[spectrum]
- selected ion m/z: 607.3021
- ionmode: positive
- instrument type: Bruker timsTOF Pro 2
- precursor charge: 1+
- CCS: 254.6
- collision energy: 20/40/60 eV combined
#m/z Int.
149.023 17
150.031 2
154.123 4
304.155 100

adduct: [2M+H]+
neutral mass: 303.1471
formula: C17H21NO4
fragments: 304.155 C17H22NO4+; 154.123 C9H16NO+; 149.023 C8H5O3+
smiles: O=C(O)c1ccc(C(=O)N2CCC(C3CCOCC3)C2)cc1
